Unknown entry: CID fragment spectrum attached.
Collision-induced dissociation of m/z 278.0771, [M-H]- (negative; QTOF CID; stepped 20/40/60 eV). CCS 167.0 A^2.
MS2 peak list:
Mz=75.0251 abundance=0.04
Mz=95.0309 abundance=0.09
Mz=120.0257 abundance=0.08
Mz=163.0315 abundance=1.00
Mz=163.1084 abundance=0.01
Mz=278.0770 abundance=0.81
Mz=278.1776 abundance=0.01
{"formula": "C13H14FN3OS", "smiles": "CC(C)(C)c1nsc(NC(=O)c2cccc(F)c2)n1"}
